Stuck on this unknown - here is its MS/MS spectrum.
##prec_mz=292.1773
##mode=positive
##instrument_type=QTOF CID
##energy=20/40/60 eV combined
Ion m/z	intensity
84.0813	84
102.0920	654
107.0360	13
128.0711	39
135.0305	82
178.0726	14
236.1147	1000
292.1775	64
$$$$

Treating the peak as [M+H]+ leaves a neutral of 292.1773 - 1.0073 = 291.1700 Da.
9 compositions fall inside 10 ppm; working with C14H21N5O2 (+1.7 ppm; RDBE 7).
Can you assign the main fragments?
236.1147 C10H14N5O2+, loss of butene (C4H8)
135.0305 C5H3N4O+, loss of C9H19NO
128.0711 C6H10NO2+, loss of C8H12N4
102.0920 C5H12NO+, loss of C9H10N4O
84.0813 C5H10N+, loss of C9H12N4O2
Annotation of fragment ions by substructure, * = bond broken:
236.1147 *n1cc(C#N)c(NC(=O)N2CCOC(C)C2)n1
135.0305 *C(=O)Nc1nn(*)cc1C#N
128.0711 *C(=O)N1CCOC(C)C1
102.0920 *N1CCOC(C)C1
Answer: N-(1-tert-butyl-4-cyano-1H-pyrazol-3-yl)-2-methylmorpholine-4-carboxamide; C14H21N5O2; CC1CN(C(=O)Nc2nn(C(C)(C)C)cc2C#N)CCO1
